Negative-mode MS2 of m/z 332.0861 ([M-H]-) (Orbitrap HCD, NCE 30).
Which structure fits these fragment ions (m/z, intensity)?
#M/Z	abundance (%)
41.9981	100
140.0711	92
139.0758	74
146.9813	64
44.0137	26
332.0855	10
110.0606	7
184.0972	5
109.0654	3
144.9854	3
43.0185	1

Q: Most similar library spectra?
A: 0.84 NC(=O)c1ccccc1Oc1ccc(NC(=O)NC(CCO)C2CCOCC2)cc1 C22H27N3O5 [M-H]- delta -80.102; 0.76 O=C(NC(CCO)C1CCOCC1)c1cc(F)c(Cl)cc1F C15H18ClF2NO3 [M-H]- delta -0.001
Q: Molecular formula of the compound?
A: C15H18ClF2NO3
Q: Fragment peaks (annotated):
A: 140.0711 C7H10NO2-; 139.0758 C8H11O2-; 41.9981 CNO-
Q: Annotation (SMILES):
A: O=C(NC(CCO)C1CCOCC1)c1cc(F)c(F)cc1Cl
